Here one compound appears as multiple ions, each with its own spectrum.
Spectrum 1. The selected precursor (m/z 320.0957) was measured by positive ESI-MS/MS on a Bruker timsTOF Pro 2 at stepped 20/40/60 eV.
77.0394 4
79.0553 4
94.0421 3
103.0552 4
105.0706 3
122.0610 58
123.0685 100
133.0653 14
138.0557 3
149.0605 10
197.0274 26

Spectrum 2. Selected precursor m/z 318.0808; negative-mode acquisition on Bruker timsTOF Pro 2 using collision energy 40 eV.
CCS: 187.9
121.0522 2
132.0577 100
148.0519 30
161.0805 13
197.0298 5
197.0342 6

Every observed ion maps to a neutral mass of 319.0884 from 320.0957 as [M+H]+, 319.0881 from 318.0808 as [M-H]-.
What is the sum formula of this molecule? C16H17NO4S
Annotate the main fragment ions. from the [M-H]- precursor, 132.0577 C9H8O-
Canonical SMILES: CC1Cc2cc(S(=O)(=O)N(C)c3cccc(O)c3)ccc2O1
